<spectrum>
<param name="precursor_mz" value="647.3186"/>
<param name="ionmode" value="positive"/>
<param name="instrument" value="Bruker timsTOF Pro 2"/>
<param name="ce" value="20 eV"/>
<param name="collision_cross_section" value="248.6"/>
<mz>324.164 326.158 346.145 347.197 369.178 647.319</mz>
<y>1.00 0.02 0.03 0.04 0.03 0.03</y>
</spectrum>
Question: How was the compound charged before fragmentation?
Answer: [2M+H]+
Question: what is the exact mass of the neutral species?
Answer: 323.1555
Question: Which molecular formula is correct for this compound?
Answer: C17H25NO3S
Question: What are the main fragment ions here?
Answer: 324.164 C17H26NO3S+
